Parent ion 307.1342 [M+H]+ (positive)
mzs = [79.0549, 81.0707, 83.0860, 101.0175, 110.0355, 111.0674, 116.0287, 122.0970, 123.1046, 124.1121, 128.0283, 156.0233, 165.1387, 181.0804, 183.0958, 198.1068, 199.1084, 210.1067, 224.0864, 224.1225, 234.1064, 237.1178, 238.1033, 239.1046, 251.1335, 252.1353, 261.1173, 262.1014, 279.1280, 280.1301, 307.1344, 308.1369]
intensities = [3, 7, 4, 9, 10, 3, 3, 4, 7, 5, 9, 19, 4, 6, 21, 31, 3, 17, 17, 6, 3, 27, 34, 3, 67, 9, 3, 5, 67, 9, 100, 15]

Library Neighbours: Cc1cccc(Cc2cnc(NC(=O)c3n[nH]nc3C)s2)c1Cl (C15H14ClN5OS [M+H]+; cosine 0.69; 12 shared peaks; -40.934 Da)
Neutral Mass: 306.1263
Formula: C13H18N6OS
Rdbe: 8
Smiles: C(c1nnc(NC(=O)c2n[nH]nc2C)s1)C1CCCCC1
Name: N-[5-(cyclohexylmethyl)-1,3,4-thiadiazol-2-yl]-5-methyl-2H-1,2,3-triazole-4-carboxamide
Instrument: Bruker timsTOF Pro 2
Collision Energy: 20/40/60 eV combined
Ccs: 177.7
